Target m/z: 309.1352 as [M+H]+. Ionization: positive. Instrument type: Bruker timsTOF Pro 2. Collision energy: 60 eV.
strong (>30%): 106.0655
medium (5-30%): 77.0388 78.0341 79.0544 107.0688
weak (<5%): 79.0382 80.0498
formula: C17H16N4O2
smiles: Cc1cc(-n2cncn2)ccc1C(=O)OCCc1cccnc1
